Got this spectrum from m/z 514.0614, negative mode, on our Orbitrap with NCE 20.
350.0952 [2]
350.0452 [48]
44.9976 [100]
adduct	[M+HCOO]-
neutral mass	469.0629
formula	C21H18F3NO4S2
smiles	O=C(c1cccs1)N(Cc1ccc(-c2cccc(C(F)(F)F)c2)o1)C1CCS(=O)(=O)C1
